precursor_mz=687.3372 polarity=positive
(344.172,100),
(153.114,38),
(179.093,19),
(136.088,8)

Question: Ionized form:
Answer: [2M+H]+
Question: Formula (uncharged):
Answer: C17H21N5O3
Question: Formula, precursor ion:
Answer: C34H43N10O6+
Question: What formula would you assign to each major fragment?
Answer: 344.172 C17H22N5O3+; 179.093 C8H11N4O+; 153.114 C7H13N4+; 136.088 C7H10N3+
Question: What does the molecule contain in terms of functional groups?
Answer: urea; benzene ring
Question: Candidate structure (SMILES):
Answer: O=C(NCc1nnc2n1CCCC2)NCC1COc2ccccc2O1
Question: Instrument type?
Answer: Bruker timsTOF Pro 2
Question: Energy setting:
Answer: stepped 20/40/60 eV
Question: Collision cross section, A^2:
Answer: 246.8
